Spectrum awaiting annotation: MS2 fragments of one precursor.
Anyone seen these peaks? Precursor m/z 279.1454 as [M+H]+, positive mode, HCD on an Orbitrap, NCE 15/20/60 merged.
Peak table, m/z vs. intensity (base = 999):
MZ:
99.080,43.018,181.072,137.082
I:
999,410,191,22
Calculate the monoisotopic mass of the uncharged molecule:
278.1379
Label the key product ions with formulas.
181.072 C7H9N4O2+; 99.080 C6H11O+; 43.018 C2H3O+
Give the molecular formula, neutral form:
C13H18N4O3
Hydrogen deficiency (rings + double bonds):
7
Predicted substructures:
ketone; imidazole; pyrimidine
Best-matching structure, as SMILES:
CC(=O)CCCCOc1nc(=O)n(C)c2ncn(C)c12
